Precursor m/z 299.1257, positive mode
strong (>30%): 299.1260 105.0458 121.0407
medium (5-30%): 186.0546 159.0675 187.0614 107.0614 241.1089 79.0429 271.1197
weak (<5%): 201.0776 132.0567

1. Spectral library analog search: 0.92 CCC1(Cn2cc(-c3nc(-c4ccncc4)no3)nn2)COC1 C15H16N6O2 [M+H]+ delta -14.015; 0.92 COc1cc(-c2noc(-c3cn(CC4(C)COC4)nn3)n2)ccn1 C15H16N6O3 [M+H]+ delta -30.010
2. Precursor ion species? [M+H]+
3. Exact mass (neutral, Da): 298.1178
4. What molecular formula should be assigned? C14H14N6O2
5. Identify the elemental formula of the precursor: C14H15N6O2+
6. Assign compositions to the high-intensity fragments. 187.0614 C9H7N4O+, 132.0567 C7H6N3+, 121.0407 C6H5N2O+, 107.0614 C6H7N2+, 105.0458 C6H5N2+, 79.0429 C5H5N+
7. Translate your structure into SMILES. CC1(Cn2cc(-c3nc(-c4ccncc4)no3)nn2)COC1
8. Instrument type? Bruker timsTOF Pro 2
9. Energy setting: 20/40/60 eV combined
10. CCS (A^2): 182.8
